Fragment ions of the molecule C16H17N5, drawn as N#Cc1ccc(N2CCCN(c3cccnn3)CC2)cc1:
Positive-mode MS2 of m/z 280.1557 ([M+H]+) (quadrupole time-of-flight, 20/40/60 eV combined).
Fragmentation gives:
     Ion m/z           RA        label
      81.046            7      C4H5N2+
      96.057            5      C4H6N3+
     102.034            6       C7H4N+
     108.056           24      C5H6N3+
     120.057            4      C6H6N3+
     122.072           15      C6H8N3+
     124.088            3     C6H10N3+
     129.045            4      C8H5N2+
     131.061           16      C8H7N2+
     134.072            6      C7H8N3+
     136.088           35     C7H10N3+
     142.053            3      C9H6N2+
     157.077            5     C10H9N2+
     159.093            3    C10H11N2+
     162.103           11     C9H12N3+
     280.157          100    C16H18N5+
